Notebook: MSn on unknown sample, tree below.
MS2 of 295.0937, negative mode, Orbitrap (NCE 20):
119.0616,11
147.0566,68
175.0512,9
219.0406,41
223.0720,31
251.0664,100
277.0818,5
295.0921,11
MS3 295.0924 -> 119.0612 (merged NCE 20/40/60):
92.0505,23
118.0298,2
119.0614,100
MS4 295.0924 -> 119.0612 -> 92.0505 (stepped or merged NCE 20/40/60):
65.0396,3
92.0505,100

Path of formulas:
C13H15N2O6- -(C6H8O6)-> C7H7N2- -(CHN)-> C6H6N-
Which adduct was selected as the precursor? [M-H]-. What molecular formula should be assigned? C13H16N2O6. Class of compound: Benzoic acids and derivatives. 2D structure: COC(=O)C(NC(=O)c1cccc(NC=O)c1O)C(C)O. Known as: N--Formylantimycic acid methyl ester.
